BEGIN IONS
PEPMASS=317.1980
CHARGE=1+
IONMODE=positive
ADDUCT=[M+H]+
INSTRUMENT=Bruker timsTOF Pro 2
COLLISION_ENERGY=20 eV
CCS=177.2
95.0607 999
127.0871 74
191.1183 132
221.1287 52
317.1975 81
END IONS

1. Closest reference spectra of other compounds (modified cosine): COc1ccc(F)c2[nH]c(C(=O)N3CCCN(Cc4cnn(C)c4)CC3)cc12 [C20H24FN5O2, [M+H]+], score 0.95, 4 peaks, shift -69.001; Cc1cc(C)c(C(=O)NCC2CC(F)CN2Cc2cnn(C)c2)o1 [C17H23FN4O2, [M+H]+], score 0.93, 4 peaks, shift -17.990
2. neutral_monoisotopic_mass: 316.1899
3. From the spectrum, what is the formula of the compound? C17H24N4O2
4. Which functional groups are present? amide; tertiary amine; furan; pyrazole
5. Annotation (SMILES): CCc1ccc(C(=O)N2CCCN(Cc3cnn(C)c3)CC2)o1
